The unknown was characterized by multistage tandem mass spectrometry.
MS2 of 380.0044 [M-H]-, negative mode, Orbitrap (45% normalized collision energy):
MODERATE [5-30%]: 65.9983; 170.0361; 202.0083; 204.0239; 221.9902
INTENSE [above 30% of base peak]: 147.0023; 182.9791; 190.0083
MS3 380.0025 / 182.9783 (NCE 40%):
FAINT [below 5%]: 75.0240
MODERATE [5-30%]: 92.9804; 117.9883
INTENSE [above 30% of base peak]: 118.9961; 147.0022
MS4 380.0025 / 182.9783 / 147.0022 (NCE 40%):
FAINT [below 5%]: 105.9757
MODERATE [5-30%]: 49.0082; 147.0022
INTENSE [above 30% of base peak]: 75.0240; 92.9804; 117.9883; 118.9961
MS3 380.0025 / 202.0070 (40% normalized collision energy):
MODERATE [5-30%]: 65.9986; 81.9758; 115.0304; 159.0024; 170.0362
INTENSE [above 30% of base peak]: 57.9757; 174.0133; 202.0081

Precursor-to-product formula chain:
C16H12Cl2N3O2S-, minus C9H8ClNO2 gives C7H4ClN2S-, minus ClH gives C7H3N2S-
FORMULA	C16H13Cl2N3O2S
SMILES	O=C(NCC(O)c1cccc(Cl)c1)c1cn[nH]c1-c1ccc(Cl)s1
